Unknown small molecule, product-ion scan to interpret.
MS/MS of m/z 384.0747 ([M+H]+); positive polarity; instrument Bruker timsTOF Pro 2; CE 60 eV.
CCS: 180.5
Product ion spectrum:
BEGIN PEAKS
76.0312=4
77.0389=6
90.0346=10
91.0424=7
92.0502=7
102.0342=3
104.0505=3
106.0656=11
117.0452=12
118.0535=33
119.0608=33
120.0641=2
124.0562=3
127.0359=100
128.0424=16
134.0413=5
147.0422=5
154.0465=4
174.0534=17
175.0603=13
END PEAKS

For [M+H]+ the neutral molecule weighs 384.0747 - 1.0073 = 383.0674.
Elemental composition C15H12F3N5O2S (+2.7 ppm, RDBE 11), picked from 167 formulas within 10 ppm.
Explained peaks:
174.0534 C8H7F3N+, loss of C7H6N4O2S
154.0465 C8H6F2N+, loss of C7H7FN4O2S
147.0422 C7H6F3+, loss of C8H7N5O2S
127.0359 C7H5F2+, loss of C8H8FN5O2S
106.0656 C7H8N+, loss of C8H5F3N4O2S
77.0389 C6H5+, loss of C9H8F3N5O2S; phenyl
Solution: N-[4-methyl-3-(trifluoromethyl)phenyl]-3-(1H-1,2,3,4-tetrazol-1-yl)benzene-1-sulfonamide (C15H12F3N5O2S), SMILES Cc1ccc(NS(=O)(=O)c2cccc(-n3cnnn3)c2)cc1C(F)(F)F.
